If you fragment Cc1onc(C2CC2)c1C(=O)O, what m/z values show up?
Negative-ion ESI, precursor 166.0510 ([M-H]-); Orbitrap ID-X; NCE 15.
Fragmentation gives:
tall (above 30% of base peak): 82.0294 [C4H4NO-] / 122.0608 [C7H8NO-]. medium (5-30%): 107.0373 [C6H5NO-] / 166.0507 [C8H8NO3-].
